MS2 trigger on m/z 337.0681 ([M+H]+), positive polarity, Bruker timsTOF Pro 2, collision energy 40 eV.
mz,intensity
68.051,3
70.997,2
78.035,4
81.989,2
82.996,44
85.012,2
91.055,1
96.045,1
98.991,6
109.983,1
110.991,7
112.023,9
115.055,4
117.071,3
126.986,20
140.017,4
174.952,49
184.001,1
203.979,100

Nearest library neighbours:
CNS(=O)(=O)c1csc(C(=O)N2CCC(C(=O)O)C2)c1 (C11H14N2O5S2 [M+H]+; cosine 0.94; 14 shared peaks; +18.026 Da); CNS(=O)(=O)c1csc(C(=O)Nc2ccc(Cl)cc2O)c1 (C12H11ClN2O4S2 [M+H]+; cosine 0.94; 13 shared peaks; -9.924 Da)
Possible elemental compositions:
C15H16N2O3S2 (+1.8 ppm), C11H14ClFN4O5 (-8.5 ppm), C10H20ClF2N2O2PS (-9.4 ppm); 113 CHNOPSFCl formulas within 10 ppm
Which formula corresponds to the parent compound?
C15H16N2O3S2
What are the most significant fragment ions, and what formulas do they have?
203.979 C6H6NO3S2+, 174.952 C5H3O3S2+, 82.996 C4H3S+
Proposed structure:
c1cccc(C2(NC(=O)c3cc(S(=O)(=O)NC)cs3)CC2)c1
